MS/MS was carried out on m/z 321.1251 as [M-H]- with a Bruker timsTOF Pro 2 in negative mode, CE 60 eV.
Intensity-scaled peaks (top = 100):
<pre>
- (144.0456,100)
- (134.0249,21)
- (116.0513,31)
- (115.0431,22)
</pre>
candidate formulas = C19H18N2O3 (+2.0 ppm), C15H22F3O2P (+4.4 ppm), C14H24F2N2S2 (-7.8 ppm); 47 CHNOPSFCl formulas within 10 ppm
formula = C19H18N2O3
precursor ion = C19H17N2O3-
fragments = 144.0456 C9H6NO-, 116.0513 C8H6N-, 115.0431 C8H5N-
smiles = CCCOc1ccccc1NC(=O)c1cc2ccccc2c(=O)[nH]1
